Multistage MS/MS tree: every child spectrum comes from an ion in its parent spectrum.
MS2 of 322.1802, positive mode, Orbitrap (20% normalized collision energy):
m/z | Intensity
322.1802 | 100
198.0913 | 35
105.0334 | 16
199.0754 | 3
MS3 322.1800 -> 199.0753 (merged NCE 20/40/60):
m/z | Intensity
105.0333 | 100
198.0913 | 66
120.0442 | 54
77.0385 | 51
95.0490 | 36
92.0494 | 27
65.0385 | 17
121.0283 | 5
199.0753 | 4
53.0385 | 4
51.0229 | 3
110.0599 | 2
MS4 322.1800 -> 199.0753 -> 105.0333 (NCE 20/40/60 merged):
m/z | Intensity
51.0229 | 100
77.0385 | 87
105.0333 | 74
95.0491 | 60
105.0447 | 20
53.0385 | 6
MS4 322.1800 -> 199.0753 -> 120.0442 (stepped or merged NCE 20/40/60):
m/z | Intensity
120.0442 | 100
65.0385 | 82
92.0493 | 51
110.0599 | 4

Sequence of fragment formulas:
C21H24NO2+ -(C8H13N)-> C13H11O2+ -(C6H6O)-> C7H5O+
adduct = [M+H]+
formula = C21H23NO2
smiles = C(CC(=O)Nc1ccc(C(=O)c2ccccc2)cc1)C1CCCC1
